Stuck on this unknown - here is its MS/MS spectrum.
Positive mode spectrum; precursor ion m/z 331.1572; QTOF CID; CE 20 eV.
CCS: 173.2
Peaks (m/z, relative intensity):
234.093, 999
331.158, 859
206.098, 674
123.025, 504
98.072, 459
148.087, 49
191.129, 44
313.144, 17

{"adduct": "[M+H]+", "formula": "C17H19FN4O2", "smiles": "C1CN(C(=O)c2ccc(F)cc2)CCC1C(=O)Nc1ccn(C)n1"}
